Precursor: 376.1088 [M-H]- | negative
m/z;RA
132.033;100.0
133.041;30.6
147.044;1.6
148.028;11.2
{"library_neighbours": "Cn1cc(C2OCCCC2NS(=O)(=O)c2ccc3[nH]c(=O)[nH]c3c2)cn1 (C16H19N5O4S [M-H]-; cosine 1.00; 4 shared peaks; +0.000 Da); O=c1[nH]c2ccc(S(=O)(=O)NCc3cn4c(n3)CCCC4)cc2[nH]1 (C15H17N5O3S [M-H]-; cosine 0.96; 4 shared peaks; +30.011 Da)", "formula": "C16H19N5O4S", "fragments": "133.041 C7H5N2O-", "smiles": "CCn1cc(C2OCCC2NS(=O)(=O)c2ccc3[nH]c(=O)[nH]c3c2)cn1", "instrument": "Bruker timsTOF Pro 2", "collision_energy": "60 eV", "ccs": "180.2"}
